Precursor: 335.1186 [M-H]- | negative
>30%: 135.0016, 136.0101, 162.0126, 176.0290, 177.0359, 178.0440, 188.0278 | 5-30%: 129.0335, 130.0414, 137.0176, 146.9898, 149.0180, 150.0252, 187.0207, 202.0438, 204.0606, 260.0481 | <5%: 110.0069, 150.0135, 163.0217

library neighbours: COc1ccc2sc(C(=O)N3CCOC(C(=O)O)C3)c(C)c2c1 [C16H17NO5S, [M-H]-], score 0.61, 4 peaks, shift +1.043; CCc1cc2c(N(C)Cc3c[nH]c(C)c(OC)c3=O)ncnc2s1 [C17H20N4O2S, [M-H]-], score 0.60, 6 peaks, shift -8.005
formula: C15H20N4O3S
smiles: CCOC(=O)c1sc2nc(C)nc(NC(C)CC(N)=O)c2c1C
instrument: Bruker timsTOF Pro 2
collision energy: 60 eV
ccs: 182.8
